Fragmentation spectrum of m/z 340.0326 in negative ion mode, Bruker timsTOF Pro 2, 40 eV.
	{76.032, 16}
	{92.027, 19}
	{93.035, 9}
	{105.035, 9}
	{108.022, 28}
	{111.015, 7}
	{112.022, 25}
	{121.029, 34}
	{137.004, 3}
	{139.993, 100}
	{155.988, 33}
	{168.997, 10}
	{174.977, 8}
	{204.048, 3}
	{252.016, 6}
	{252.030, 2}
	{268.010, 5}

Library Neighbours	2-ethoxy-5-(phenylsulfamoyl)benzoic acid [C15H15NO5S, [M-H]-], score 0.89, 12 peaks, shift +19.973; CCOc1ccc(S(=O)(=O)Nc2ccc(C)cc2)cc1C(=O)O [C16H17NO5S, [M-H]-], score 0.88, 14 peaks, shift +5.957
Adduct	[M-H]-
Formula	C14H15NO5S2
Groups	carboxylic acid; sulfonamide; benzene ring; thiophene
Smiles	CCOc1ccc(S(=O)(=O)Nc2cscc2C)cc1C(=O)O
